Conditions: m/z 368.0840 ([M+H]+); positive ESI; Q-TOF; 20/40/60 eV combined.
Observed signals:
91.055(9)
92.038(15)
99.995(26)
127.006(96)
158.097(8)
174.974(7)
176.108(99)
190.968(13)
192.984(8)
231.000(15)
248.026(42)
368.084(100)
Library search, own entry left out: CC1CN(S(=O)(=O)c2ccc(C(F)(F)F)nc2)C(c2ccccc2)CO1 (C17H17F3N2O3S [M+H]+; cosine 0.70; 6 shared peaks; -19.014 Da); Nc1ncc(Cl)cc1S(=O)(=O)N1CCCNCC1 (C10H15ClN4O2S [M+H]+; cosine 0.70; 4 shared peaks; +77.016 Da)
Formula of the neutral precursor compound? C16H18ClN3O3S
Can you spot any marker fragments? 91.055 = benzyl/tropylium
Translate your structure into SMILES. CC1CN(S(=O)(=O)c2cc(Cl)cnc2N)C(c2ccccc2)CO1
